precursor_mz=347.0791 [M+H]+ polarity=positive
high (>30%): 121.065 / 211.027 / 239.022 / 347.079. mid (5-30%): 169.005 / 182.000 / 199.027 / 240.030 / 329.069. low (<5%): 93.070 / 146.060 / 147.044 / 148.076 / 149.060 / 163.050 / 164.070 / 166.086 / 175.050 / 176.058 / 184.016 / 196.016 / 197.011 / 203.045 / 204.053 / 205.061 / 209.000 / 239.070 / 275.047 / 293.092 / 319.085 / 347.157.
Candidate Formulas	C17H15ClN2O4 (-0.6 ppm), C12H24Cl2N2OS2 (+3.2 ppm), C18H16ClFN2S (+3.3 ppm), C18H11ClN6 (-4.5 ppm); 52 CHNOPSFCl formulas within 5 ppm
Formula	C17H15ClN2O4
Neutral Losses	H2O (water) to 329.069
Groups	amide; benzene ring; aryl chloride
Smiles	Cc1ccc(OCC(=O)NN=Cc2cc3c(cc2Cl)OCO3)cc1
Instrument	Orbitrap ID-X
Collision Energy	NCE 20%
